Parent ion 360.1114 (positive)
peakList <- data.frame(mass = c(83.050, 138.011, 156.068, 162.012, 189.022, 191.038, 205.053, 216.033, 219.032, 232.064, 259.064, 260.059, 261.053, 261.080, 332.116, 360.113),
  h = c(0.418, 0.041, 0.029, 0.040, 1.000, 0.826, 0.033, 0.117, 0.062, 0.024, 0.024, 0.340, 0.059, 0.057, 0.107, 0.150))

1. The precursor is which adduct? [M+H]+
2. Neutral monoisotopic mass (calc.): 359.1037
3. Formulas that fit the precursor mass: C18H18ClN3O3 (+1.3 ppm), C10H19ClF5N3O3 (+1.7 ppm), C12H19F2NO9 (+3.7 ppm), C16H22FNO3S2 (+4.5 ppm); 92 CHNOPSFCl formulas within 10 ppm
4. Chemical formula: C18H18ClN3O3
5. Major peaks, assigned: 191.038 C10H8ClN2+; 189.022 C10H6ClN2+; 83.050 C5H7O+
6. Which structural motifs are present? amide; benzene ring; morpholine; pyrimidine; aryl chloride
7. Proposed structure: O=C(c1ccnc(-c2ccc(Cl)cc2)n1)N1CCOC2(CCOC2)C1
8. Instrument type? Bruker timsTOF Pro 2
9. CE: 40 eV
10. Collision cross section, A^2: 183.8
